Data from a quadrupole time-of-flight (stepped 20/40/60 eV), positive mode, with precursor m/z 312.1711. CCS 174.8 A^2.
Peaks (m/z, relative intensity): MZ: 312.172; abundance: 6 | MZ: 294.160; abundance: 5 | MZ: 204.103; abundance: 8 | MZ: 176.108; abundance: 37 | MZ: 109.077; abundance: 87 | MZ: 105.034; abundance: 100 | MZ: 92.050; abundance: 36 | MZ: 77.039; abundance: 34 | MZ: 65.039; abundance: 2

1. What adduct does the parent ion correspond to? [M+H]+
2. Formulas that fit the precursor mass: C18H21N3O2 (+1.4 ppm), C12H27Cl2N5 (-1.7 ppm), C11H26FN5S2 (+7.9 ppm); 25 CHNOPSFCl formulas within 10 ppm
3. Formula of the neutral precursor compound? C18H21N3O2
4. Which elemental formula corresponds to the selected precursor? C18H22N3O2+
5. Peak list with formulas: 176.108 C11H14NO+; 109.077 C6H9N2+; 105.034 C7H5O+
6. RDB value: 10
7. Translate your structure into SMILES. CC(C)C(NC(=O)c1ccccc1)C(=O)NCc1ccccn1
